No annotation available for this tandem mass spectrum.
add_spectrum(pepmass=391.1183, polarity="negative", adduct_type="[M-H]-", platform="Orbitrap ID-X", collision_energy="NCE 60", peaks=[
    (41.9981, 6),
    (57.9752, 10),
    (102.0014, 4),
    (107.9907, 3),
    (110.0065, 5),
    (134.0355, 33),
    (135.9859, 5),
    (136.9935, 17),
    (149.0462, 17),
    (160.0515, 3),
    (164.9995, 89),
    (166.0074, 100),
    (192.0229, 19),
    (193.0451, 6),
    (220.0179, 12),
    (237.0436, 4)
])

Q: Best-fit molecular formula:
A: C16H20N6O4S
Q: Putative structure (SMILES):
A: CC(Sc1nnc(-c2ccco2)n1CCC(N)=O)C(=O)NC(=O)NC1CC1
